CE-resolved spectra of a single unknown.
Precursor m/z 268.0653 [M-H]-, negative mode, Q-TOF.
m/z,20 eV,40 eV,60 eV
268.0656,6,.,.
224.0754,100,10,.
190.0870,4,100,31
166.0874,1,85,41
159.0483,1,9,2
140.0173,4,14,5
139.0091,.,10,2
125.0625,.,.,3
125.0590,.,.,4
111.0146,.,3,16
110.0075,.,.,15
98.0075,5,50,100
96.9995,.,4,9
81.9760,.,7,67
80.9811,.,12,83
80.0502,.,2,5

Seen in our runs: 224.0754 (C11H14NO2S-) tops the low-energy scan, 98.0075 (C4H4NS-) tops the high-energy scan.
Q: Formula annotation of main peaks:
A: 224.0754 C11H14NO2S-, 140.0173 C6H6NOS-, 111.0146 C5H5NS-, 110.0075 C5H4NS-, 98.0075 C4H4NS-, 80.9811 C4HS-
Q: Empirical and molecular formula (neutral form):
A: C12H15NO4S
Q: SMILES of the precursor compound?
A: O=C(CC1CCOCC1)Nc1cc(C(=O)O)cs1
Q: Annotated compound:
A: 5-[2-(oxan-4-yl)acetamido]thiophene-3-carboxylic acid
